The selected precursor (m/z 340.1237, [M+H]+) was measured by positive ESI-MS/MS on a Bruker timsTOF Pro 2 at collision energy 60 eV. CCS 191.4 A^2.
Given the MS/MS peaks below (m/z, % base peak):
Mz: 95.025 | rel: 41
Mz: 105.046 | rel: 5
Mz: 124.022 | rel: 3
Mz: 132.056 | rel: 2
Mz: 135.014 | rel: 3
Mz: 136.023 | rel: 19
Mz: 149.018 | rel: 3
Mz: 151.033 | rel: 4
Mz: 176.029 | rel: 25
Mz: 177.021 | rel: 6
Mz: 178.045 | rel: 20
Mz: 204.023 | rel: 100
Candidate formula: C17H17N5OS. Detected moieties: amide; pyridine; pyrazole; thiazole. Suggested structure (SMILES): O=C(Nc1nc(-c2cccnc2)cs1)c1ccn(C2CCCC2)n1.
